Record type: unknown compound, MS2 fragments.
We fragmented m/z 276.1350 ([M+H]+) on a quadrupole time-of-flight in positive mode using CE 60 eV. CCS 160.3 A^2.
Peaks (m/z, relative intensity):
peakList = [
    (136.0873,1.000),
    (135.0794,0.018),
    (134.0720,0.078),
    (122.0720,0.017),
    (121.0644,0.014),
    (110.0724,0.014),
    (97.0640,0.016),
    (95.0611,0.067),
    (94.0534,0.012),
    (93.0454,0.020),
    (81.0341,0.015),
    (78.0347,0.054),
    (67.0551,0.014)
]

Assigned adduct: [M+H]+. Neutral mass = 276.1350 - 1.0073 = 275.1277 Da.
Candidates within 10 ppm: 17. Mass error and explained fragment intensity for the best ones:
C11H18FN3O4 -1.5 ppm, 100%
C14H17N3O3 +2.7 ppm, 100%
C12H22NO4P -3.3 ppm, 100%
C12H19F2N3S +3.4 ppm, 100%
C12H14FN7 -6.4 ppm, 100%
Fragment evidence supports C14H17N3O3 and C12H14FN7 equally; accepted formula C14H17N3O3 at +2.7 ppm with RDBE 8.
Can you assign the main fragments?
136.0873 C7H10N3+, loss of C7H8O3
134.0720 C7H8N3+, loss of C7H10O3
Fragmentation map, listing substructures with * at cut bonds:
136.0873 *Cc1nnc2n1CC(*)CC2
134.0720 *Cc1nnc2n1CC(*)CC2
Pretty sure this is methyl 3-[2-(furan-2-yl)ethyl]-5H,6H,7H,8H-[1,2,4]triazolo[4,3-a]pyridine-6-carboxylate, C14H17N3O3, SMILES COC(=O)C1CCc2nnc(CCc3ccco3)n2C1.
